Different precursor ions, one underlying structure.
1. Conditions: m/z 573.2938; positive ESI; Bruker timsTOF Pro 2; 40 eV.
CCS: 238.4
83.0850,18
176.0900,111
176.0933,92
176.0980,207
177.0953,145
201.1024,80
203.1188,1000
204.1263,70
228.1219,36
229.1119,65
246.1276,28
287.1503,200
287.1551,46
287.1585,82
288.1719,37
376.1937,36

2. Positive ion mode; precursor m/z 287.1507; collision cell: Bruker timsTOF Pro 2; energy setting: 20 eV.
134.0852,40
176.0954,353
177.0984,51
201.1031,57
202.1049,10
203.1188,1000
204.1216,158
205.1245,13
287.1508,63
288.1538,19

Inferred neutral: 286.1433 from 573.2938 as [2M+H]+, 286.1434 from 287.1507 as [M+H]+
Q: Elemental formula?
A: C15H18N4O2
Q: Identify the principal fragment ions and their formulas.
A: from the [2M+H]+ precursor, 287.1503 C15H19N4O2+; 203.1188 C12H15N2O+; 201.1024 C12H13N2O+
Q: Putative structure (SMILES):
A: CC(=O)N1CCc2cc(NC(C)c3nc(C)no3)ccc21
